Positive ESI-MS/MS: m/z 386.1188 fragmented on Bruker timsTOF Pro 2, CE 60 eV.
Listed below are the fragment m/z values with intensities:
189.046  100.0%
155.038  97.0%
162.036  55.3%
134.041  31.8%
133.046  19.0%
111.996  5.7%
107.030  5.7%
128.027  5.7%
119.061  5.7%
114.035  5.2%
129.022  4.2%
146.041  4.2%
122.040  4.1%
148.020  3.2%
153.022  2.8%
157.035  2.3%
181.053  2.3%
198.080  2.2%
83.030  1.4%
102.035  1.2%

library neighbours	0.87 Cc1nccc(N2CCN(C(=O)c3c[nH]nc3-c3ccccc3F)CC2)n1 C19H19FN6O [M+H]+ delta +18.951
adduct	[M+H]+
formula	C19H17ClFN5O
rdbe	13
smiles	c1cnc(N2CCN(C(=O)c3c[nH]nc3-c3ccccc3F)CC2)c(Cl)c1
